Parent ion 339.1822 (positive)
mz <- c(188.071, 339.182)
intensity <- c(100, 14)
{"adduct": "[M+H]+", "formula": "C19H22N4O2", "smiles": "Cn1cc(C2OCCCC2NCc2cc3ccccc3nc2O)cn1", "instrument": "Bruker timsTOF Pro 2", "collision_energy": "20 eV", "ccs": "184.9"}
